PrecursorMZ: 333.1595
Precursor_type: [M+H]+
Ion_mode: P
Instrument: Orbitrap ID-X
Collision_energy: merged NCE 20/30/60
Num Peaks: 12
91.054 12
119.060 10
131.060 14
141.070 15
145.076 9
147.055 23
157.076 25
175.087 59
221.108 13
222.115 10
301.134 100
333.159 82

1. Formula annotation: C21H20N2O2
2. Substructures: methoxy, benzene ring, imidazole
3. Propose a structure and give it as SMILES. COCc1nc2ccccc2n1CCOc1cccc2ccccc12
4. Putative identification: 2-(methoxymethyl)-1-[2-(1-naphthyloxy)ethyl]-1H-benzimidazole
